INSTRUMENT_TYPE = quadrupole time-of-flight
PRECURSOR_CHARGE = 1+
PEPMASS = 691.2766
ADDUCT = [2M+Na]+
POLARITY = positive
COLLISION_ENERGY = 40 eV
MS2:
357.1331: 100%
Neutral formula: C19H18N4O2
Which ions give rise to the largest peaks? 357.1331 C19H18N4NaO2+
